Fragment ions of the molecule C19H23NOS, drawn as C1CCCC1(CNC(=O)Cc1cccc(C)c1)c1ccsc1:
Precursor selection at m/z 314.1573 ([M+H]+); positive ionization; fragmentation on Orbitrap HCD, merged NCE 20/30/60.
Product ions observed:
Weak (≤ 5 %): [67.0540 / 79.0539 / 98.0963 / 230.1544]
Medium (5–30 %): [81.0697 / 134.0964]
Strong (> 30 %): [97.0104 / 105.0697 / 150.0914 / 165.0733 / 182.1000 / 314.1577]
